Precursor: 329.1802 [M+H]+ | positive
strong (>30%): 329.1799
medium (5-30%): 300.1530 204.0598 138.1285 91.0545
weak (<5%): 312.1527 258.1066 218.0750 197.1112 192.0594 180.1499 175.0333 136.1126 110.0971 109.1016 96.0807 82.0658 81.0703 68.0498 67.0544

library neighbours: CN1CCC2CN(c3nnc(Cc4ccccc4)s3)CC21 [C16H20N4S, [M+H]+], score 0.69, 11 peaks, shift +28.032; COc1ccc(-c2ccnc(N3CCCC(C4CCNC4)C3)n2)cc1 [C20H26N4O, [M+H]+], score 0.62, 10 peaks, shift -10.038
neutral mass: 328.1722
formula: C18H24N4S
fragments: 300.1530 C17H22N3S+; 204.0598 C10H10N3S+; 192.0594 C9H10N3S+; 138.1285 C9H16N+; 91.0545 C7H7+
diagnostic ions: 91.0545 = benzyl/tropylium
smiles: c1ccc(Cc2nnc(N3CCCC(C4CCNC4)C3)s2)cc1
instrument: Bruker timsTOF Pro 2
collision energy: stepped 20/40/60 eV
ccs: 180.2
